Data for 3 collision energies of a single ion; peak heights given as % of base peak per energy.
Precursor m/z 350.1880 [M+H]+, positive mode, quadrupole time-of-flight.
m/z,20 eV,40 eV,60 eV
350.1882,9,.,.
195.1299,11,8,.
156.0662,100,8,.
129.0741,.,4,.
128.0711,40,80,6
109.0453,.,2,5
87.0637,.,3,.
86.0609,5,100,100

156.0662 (C7H10NO3+) rules the low-energy spectrum, and 86.0609 (C4H8NO+) rules the high-energy one.
Q: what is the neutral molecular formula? C18H24FN3O3
Q: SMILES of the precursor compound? CC(=O)N1CCOCC1C(=O)N1CCN(Cc2cccc(F)c2)CC1
